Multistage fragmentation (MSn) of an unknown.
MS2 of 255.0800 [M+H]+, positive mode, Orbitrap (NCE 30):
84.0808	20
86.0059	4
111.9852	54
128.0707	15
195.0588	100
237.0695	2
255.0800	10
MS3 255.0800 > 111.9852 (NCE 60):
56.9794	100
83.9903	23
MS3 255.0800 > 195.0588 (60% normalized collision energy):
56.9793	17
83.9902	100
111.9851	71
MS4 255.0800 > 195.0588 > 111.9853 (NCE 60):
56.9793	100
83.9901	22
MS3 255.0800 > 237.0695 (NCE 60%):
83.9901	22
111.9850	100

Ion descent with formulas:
C11H15N2O3S+ -(C7H13NO2)-> C4H2NOS+
C11H15N2O3S+ -(C2H4O2)-> C9H11N2OS+ -(C5H9N)-> C4H2NOS+
C11H15N2O3S+ -(H2O)-> C11H13N2O2S+
- Which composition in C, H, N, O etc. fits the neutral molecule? C11H14N2O3S
- Top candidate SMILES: O=C(O)CC1CCCCN1C(=O)c1cncs1
